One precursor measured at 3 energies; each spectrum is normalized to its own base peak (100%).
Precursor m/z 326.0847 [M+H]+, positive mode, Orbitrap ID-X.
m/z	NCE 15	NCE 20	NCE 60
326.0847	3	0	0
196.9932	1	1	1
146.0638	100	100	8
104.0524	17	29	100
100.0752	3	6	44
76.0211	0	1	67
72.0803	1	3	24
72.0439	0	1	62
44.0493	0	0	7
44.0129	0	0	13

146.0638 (C6H12NOS+) dominates at low energy and 104.0524 (C4H10NS+) at high energy.
formula: C13H16ClN5OS
smiles: CCN(CC)C(=O)CSc1nnnn1-c1ccc(Cl)cc1
name: 2-{[1-(4-chlorophenyl)-1H-tetraazol-5-yl]sulfanyl}-N,N-diethylacetamide
